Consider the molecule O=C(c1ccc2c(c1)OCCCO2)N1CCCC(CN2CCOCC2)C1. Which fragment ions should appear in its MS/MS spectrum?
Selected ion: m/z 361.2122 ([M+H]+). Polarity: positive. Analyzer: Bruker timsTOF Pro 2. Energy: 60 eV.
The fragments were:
big peaks (30-100%): 177.0555 [C10H9O3+] / 149.0243 [C8H5O3+] | mid-size peaks (5-30%): 149.0606 [C9H9O2+] / 137.0241 [C7H5O3+] / 136.0161 / 121.0655 [C8H9O+] / 121.0291 [C7H5O2+] / 107.0133 [C6H3O2+] / 93.0703 [C7H9+] / 77.0387 [C6H5+] | small peaks (0-5%): 109.0289 [C6H5O2+] / 103.0548 [C8H7+] / 100.0762 [C5H10NO+] / 91.0546 [C7H7+] / 65.0390 [C5H5+]
